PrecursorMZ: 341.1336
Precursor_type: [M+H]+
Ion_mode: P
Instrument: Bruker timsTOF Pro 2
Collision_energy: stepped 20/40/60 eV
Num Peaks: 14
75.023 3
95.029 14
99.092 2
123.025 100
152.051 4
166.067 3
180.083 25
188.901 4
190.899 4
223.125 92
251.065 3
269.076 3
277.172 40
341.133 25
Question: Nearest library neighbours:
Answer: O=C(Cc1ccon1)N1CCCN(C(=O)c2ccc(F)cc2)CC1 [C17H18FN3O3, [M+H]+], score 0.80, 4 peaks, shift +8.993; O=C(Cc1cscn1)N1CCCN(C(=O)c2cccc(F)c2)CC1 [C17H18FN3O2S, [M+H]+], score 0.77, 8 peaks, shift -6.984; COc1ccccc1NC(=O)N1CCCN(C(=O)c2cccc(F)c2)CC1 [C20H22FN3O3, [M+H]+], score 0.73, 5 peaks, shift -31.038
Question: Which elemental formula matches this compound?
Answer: C16H21FN2O3S
Question: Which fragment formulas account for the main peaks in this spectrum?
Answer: 269.076 C12H14FN2O2S+; 251.065 C12H12FN2OS+; 223.125 C12H16FN2O+; 180.083 C10H11FNO+; 152.051 C8H7FNO+; 123.025 C7H4FO+; 95.029 C6H4F+
Question: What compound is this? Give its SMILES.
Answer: c1cccc(C(=O)N2CCCN(S(=O)(=O)CC3CC3)CC2)c1F
